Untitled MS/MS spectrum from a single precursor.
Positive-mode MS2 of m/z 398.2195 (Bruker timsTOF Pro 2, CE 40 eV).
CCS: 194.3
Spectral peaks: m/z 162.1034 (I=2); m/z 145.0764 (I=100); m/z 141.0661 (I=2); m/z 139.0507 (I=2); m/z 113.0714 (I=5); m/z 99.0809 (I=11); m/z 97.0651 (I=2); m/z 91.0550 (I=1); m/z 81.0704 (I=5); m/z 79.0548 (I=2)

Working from [M+H]+: M = 398.2195 - 1.0073 = 397.2122 Da.
For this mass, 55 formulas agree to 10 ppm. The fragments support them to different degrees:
C18H28FN5O4 -0.8 ppm, 100%
C19H32N3O4P -2.1 ppm, 100%
C21H27N5O3 +2.1 ppm, 100%
C20H32ClN3O3 -2.5 ppm, 100%
Rather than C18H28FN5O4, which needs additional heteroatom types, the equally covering C21H27N5O3 is selected (+2.1 ppm, RDBE 11).
Reading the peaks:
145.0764 C9H9N2+, loss of C12H19N3O3
113.0714 C5H9N2O+, loss of C16H19N3O2
99.0809 C6H11O+, loss of C15H17N5O2
81.0704 C6H9+, loss of C15H19N5O3
Fragment-to-structure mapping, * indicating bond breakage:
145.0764 *Cc1ccc2cnn(C)c2c1
113.0714 *Oc1c(*)c(C)nn1C
99.0809 *CC1CCCCO1
Conclusion: 1,3-dimethyl-N-[(1-methyl-1H-indazol-6-yl)methyl]-5-[(oxan-2-yl)methoxy]-1H-pyrazole-4-carboxamide, C21H27N5O3, Cc1nn(C)c(OCC2CCCCO2)c1C(=O)NCc1ccc2cnn(C)c2c1.
